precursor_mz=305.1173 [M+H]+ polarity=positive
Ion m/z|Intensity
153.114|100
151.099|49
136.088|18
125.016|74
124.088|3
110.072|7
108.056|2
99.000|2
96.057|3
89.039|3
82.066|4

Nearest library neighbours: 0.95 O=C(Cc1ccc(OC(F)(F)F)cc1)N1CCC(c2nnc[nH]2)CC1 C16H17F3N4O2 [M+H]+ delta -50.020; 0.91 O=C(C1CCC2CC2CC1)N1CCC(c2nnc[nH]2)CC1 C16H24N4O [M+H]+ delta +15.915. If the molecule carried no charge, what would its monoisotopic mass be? 304.1091. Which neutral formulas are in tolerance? C15H17ClN4O (+3.1 ppm), C10H22F2N2O2S2 (+3.1 ppm), C7H21ClN6O3S (+5.2 ppm); 50 CHNOPSFCl formulas within 10 ppm. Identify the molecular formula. C15H17ClN4O. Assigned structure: O=C(Cc1ccc(Cl)cc1)N1CCC(c2nnc[nH]2)CC1. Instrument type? Bruker timsTOF Pro 2. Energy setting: 40 eV. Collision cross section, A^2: 172.9.
